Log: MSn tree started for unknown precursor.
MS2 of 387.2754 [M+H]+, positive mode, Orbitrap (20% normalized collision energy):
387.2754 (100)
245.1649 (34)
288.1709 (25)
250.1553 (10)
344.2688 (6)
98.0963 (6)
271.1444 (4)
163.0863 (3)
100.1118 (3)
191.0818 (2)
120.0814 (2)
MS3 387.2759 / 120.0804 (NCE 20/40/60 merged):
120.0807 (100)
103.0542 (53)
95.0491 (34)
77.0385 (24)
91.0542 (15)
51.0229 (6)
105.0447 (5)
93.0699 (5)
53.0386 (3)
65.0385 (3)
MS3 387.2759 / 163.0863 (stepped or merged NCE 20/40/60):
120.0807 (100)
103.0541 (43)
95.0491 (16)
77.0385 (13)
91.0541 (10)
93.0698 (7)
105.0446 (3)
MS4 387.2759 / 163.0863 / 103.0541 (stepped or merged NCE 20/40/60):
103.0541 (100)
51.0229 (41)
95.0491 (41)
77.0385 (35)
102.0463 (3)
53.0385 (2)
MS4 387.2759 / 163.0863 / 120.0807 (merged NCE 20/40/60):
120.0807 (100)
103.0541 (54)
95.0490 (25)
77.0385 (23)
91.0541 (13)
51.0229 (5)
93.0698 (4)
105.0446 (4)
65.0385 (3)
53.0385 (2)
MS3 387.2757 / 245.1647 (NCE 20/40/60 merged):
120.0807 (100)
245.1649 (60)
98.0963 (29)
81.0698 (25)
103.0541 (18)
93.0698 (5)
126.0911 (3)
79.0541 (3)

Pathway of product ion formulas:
C22H35N4O2+, minus C14H25N3O2 gives C8H10N+
C22H35N4O2+, minus C13H24N2O gives C9H11N2O+, minus CH4N2O gives C8H7+
C22H35N4O2+, minus C13H24N2O gives C9H11N2O+, minus CHNO gives C8H10N+
C22H35N4O2+, minus C7H14N2O gives C15H21N2O+
- Best-fit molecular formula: C22H34N4O2
- What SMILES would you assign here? CC1CCN(C2CCC(NC(=O)C(Cc3ccccc3)NC(N)=O)CC2)CC1
